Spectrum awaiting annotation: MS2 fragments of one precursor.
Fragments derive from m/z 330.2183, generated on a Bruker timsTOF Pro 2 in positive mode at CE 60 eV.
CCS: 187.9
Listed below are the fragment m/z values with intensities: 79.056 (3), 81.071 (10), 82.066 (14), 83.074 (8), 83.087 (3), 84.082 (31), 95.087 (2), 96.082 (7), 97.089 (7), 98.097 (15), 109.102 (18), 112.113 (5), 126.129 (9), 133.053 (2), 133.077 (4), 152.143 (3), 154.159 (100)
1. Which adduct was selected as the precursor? [M+H]+
2. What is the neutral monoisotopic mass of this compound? 329.2103
3. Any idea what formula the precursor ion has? C19H28N3O2+
4. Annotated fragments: 154.159 C10H20N+; 109.102 C8H13+; 98.097 C6H12N+; 84.082 C5H10N+; 82.066 C5H8N+
5. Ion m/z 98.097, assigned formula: C6H12N+
6. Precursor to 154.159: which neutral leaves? C9H8N2O2
7. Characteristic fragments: 84.082 = tetrahydropyridinium (piperidine type)
8. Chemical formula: C19H27N3O2
9. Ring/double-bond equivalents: 8
10. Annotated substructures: amide, lactam, tertiary amine, benzene ring, piperidine
11. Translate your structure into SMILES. CC(C)CC1CCCN(CC(=O)N2CC(=O)Nc3ccccc32)C1
